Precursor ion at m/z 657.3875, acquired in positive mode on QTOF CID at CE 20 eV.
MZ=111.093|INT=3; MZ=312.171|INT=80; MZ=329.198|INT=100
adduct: [2M+H]+
formula: C18H24N4O2
fragments: 329.198 C18H25N4O2+, 312.171 C18H22N3O2+, 111.093 C6H11N2+
smiles: CCc1nn(C)cc1CNC(=O)C1(N)CCc2c(OC)cccc21
